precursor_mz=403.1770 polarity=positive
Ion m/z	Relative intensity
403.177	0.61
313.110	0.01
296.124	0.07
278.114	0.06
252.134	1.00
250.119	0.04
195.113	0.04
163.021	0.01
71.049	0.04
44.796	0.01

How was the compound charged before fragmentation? [M+H]+. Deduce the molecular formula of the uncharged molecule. C20H23FN4O4. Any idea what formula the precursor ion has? C20H24FN4O4+. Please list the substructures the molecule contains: amide; methoxy; benzene ring; pyrimidine; aryl fluoride. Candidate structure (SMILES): COCCCn1c(C(=O)Nc2ccc(C)c(F)c2)cc2c(=O)n(C)c(=O)n(C)c21. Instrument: Orbitrap ID-X. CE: 20% (normalized).
